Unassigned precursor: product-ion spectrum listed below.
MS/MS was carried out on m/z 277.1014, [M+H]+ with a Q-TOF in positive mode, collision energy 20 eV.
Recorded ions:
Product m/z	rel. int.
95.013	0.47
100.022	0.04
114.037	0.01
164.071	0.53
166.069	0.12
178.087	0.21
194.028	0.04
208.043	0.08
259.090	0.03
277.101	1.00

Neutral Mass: 276.0932
Precursor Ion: C14H17N2O2S+
Fragments: 178.087 C10H12NO2+, 164.071 C9H10NO2+, 95.013 C5H3O2+
Formula: C14H16N2O2S
Rdbe: 8
Groups: amide, piperidine, furan, thiazole
Smiles: Cc1csc(C2CCCCN2C(=O)c2ccoc2)n1
